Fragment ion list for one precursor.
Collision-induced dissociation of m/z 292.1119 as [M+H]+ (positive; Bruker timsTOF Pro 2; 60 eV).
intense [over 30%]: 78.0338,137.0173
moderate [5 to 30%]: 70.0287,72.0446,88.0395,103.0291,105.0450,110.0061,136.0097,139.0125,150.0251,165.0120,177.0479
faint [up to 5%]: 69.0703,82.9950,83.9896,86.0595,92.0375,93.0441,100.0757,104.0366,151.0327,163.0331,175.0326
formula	C14H17N3O2S
smiles	CCC1(C)COCCN1C(=O)c1nc2cnccc2s1
